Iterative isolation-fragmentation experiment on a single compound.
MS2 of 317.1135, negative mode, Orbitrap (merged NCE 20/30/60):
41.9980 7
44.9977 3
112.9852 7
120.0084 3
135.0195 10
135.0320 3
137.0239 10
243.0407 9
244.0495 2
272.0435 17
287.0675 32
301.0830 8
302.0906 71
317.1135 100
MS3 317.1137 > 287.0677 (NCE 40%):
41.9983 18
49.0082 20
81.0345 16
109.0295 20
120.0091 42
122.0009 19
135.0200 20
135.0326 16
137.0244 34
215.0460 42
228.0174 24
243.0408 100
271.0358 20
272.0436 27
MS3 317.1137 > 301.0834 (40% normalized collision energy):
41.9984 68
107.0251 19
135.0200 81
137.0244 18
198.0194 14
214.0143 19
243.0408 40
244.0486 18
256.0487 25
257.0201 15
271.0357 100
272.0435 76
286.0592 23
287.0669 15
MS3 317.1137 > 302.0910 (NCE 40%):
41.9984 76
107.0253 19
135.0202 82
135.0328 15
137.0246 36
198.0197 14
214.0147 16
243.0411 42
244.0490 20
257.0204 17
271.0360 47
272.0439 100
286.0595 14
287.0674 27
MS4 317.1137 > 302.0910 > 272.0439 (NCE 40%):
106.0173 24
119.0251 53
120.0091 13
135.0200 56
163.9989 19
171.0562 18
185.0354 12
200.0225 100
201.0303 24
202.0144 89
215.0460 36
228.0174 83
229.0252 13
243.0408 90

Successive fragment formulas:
C16H17N2O5- -(C2H6)-> C14H11N2O5-
C16H17N2O5- -(CH4)-> C15H13N2O5-
C16H17N2O5- -(CH3)-> C15H14N2O5- -(C2H6)-> C13H8N2O5-
Determine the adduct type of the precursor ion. [M-H]-. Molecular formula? C16H18N2O5. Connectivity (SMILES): COc1ccc(NC(=O)c2cc(OC)c(OC)c(OC)c2)cn1.
